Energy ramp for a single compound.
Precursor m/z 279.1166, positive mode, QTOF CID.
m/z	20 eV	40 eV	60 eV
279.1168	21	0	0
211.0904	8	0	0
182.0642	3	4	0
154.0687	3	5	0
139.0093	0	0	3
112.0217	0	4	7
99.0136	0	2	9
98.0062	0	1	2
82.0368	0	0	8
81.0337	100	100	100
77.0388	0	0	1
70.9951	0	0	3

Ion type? [M+H]+. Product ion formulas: 81.0337 C5H5O+. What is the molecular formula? C14H18N2O2S. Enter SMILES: CC(C)Cc1csc(CC(=O)NCc2ccco2)n1.
